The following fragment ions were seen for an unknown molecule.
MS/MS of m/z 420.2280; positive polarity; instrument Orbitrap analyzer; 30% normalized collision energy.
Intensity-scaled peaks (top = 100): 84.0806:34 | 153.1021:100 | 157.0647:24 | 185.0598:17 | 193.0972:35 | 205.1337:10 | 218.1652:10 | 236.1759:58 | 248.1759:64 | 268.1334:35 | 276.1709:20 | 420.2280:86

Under [M+H]+, neutral M equals 420.2280 - 1.0073 = 419.2207 Da.
The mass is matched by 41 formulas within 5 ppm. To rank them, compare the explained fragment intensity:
C25H29N3O3 -0.4 ppm, 100%
C20H30ClN7O +1.6 ppm, 100%
C18H29N9OS -2.0 ppm, 100%
Coverage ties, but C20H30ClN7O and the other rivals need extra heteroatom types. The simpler C25H29N3O3 is right (-0.4 ppm; RDBE 13).
Formulas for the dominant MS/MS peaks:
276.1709 C15H22N3O2+, loss of C10H8O
268.1334 C17H18NO2+, loss of C8H12N2O
248.1759 C14H22N3O+, loss of C11H8O2
236.1759 C13H22N3O+, loss of C12H8O2
205.1337 C12H17N2O+, loss of C13H13NO2
185.0598 C12H9O2+, loss of C13H21N3O
157.0647 C11H9O+, loss of C14H21N3O2
153.1021 C8H13N2O+, loss of C17H17NO2
84.0806 C5H10N+, loss of C20H20N2O3; tetrahydropyridinium (piperidine type)
Fragment-to-structure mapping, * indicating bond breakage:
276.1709 *CC(=O)N1CCC(n2nc(C(C)(C)C)ccc2=O)CC1
268.1334 *C1CCN(C(=O)COc2ccc3ccccc3c2)CC1
236.1759 *N1CCC(n2nc(C(C)(C)C)ccc2=O)CC1
185.0598 *C(=O)COc1ccc2ccccc2c1
ID: C1CN(C(=O)COc2ccc3ccccc3c2)CCC1n1nc(C(C)(C)C)ccc1=O  FORMULA: C25H29N3O3
